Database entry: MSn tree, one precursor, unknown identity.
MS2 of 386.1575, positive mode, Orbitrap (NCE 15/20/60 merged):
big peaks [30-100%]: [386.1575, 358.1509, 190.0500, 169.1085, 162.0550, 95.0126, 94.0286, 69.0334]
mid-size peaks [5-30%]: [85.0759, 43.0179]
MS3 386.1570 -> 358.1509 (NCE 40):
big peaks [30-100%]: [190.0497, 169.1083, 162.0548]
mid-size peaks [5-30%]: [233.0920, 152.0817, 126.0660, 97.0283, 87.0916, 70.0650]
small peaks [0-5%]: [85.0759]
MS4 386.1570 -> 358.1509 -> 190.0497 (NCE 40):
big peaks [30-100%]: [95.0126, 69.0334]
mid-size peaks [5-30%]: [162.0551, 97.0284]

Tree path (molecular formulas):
C17H20N7O4+ -(N2)-> C17H20N5O4+ -(C7H12N4O)-> C10H8NO3+
Adduct	[M+H]+
Formula	C17H19N7O4
Smiles	O=C(Cc1nc(-c2ccco2)oc1C)N1CCN(C(=O)Cn2cnnn2)CC1
